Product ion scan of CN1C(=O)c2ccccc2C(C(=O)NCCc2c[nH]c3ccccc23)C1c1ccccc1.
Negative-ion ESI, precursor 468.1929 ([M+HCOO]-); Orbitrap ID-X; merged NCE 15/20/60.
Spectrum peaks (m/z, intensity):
mz,intensity,formula
158.0598,69,
185.0705,61,
422.1854,100,C27H24N3O2-
